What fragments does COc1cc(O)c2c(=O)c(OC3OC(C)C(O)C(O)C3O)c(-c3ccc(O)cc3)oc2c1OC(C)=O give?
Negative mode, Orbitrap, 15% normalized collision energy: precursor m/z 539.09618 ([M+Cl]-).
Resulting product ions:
+++ (> 30 %): 503.11737
++ (5–30 %): 357.05893
+ (≤ 5 %): 211.09621, 326.12262, 327.12534
